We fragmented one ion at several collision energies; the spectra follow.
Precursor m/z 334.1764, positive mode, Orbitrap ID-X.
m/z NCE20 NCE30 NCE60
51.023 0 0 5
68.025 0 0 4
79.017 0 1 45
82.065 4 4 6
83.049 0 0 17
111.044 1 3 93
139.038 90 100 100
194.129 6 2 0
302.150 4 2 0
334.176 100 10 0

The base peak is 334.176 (C17H24N3O4+) when the collision energy is low and 139.038 (C7H7O3+) when it is high.
Question: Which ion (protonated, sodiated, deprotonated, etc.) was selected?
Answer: [M+H]+
Question: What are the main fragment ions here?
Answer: 139.038 C7H7O3+; 111.044 C6H7O2+; 83.049 C5H7O+; 79.017 C5H3O+
Question: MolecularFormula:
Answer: C17H23N3O4
Question: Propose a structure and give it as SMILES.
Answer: COC(=O)c1ccc(CN2CCC(c3nnc(C(C)C)o3)CC2)o1
